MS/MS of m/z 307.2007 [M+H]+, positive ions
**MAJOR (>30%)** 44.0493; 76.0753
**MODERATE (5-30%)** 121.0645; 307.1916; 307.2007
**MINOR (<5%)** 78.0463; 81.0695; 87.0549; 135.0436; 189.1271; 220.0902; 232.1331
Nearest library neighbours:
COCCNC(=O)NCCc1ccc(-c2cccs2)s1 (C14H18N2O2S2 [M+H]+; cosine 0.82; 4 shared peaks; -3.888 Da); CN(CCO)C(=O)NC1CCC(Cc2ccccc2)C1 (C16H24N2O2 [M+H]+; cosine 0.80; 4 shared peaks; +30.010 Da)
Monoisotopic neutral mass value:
306.1943
Which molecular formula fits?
C17H26N2O3
Fragment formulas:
232.1331 C14H18NO2+, 189.1271 C13H17O+, 121.0645 C8H9O+, 76.0753 C3H10NO+, 44.0493 C2H6N+
Product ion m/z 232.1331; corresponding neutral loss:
C3H9NO
Substructure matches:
methoxy; urea; benzene ring
Proposed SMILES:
O(C)CCNC(=O)NCC1(c2ccc(OC)cc2)CCCC1
Which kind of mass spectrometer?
Orbitrap ID-X, MSn scans merged into one pseudo-MS2
Which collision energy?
stepped or merged NCE 15/20/30/40/60
